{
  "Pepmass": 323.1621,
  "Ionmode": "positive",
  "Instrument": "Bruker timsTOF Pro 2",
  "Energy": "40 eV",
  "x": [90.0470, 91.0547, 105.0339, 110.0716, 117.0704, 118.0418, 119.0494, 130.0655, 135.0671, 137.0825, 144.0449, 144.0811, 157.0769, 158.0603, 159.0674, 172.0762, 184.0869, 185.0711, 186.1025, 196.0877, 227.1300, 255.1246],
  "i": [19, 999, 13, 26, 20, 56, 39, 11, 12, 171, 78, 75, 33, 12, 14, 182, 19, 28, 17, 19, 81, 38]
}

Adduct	[M+H]+
Formula	C17H18N6O
Smiles	Cc1nc2n(n1)CCN(C(=O)c1ccc(Cn3cccn3)cc1)C2
